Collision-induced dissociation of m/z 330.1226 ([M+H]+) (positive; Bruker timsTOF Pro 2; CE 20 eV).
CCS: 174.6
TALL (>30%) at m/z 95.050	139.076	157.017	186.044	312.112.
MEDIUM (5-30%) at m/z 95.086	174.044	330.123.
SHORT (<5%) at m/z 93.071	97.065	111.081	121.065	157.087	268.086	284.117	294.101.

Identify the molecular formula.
C14H20ClN3O4
Assigned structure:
Cc1c(Cl)c(C(=O)NCC(C(=O)O)C2CCOCC2)nn1C
